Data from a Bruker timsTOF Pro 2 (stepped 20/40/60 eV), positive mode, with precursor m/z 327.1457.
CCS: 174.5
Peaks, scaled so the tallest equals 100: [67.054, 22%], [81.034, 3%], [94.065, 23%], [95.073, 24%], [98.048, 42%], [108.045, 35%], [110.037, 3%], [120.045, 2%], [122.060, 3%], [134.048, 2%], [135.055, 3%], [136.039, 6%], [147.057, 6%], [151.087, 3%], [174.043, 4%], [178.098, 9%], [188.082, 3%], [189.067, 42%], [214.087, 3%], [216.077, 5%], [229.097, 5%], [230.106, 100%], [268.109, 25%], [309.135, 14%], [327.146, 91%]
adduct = [M+H]+
formula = C17H18N4O3
smiles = Cc1nnc(COc2ccc(NC(=O)C3(C#N)CCCC3)cc2)o1
